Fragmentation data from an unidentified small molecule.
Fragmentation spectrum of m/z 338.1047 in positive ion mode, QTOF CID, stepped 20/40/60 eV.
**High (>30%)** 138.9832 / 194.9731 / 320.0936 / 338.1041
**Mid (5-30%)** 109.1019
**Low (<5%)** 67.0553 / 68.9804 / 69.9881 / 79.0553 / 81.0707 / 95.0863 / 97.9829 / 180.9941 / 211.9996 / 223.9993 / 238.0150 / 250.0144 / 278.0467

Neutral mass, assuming [M+H]+: 338.1047 - 1.0073 = 337.0974 Da.
formula_candidates=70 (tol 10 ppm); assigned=C14H18F3NO3S; error=+4.4 ppm; rdbe=5
Interpretation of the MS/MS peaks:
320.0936 C14H17F3NO2S+, loss of water (H2O)
238.0150 C8H7F3NO2S+, loss of C6H12O
211.9996 C6H5F3NO2S+, loss of C8H14O
194.9731 C6H2F3O2S+, loss of C8H17NO
138.9832 C4H2F3S+, loss of C10H17NO3
109.1019 C8H13+, loss of C6H6F3NO3S
Pieces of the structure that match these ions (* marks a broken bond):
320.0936 *C1CCN(C(=O)c2ccc(SC(F)(F)F)o2)CC(C)(C)C1
211.9996 *N(*)C(=O)c1ccc(SC(F)(F)F)o1
194.9731 *C(=O)c1ccc(SC(F)(F)F)o1
Identity: 6,6-dimethyl-1-{5-[(trifluoromethyl)sulfanyl]furan-2-carbonyl}azepan-4-ol, C14H18F3NO3S, structure CC1(C)CC(O)CCN(C(=O)c2ccc(SC(F)(F)F)o2)C1.
